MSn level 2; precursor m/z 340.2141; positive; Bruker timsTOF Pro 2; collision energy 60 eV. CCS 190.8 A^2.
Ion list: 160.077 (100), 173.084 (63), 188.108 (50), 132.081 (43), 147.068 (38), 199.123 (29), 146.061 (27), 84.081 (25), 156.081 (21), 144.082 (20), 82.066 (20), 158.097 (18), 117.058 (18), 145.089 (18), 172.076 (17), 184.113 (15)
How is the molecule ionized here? [M+H]+
From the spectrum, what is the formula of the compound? C19H25N5O
What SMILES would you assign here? Cc1ccc2c(c1)CCCN2C(=O)c1nnn(C2CCNCC2)c1C
Proper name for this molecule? 6-methyl-1-[5-methyl-1-(piperidin-4-yl)-1H-1,2,3-triazole-4-carbonyl]-1,2,3,4-tetrahydroquinoline
